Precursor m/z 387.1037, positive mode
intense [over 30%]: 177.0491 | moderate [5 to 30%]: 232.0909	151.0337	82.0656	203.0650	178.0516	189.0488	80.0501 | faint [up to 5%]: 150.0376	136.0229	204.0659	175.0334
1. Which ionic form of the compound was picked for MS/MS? [M+H]+
2. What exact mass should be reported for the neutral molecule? 386.0968
3. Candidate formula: C19H19ClN4OS
4. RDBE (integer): 12
5. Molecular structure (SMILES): O=C(CN1CCN(c2nc3ccccc3s2)CC1)Nc1ccccc1Cl
6. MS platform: Bruker timsTOF Pro 2
7. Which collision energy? 40 eV
8. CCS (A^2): 193.3
